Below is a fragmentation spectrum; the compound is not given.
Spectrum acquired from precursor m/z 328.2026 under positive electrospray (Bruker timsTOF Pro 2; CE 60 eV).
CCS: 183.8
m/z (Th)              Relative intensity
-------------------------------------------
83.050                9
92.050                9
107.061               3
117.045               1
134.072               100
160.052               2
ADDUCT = [M+H]+
FORMULA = C19H25N3O2
SMILES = O=C(CC1CCOCC1)Nc1nc2ccccc2n1C1CCCC1
